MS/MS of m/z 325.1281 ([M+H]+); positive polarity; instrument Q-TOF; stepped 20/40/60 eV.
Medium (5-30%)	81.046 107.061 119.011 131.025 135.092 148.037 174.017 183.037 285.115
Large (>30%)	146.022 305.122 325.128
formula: C15H15F3N4O
smiles: O=C(c1ccncc1C(F)(F)F)N1CCC(c2ccn[nH]2)CC1
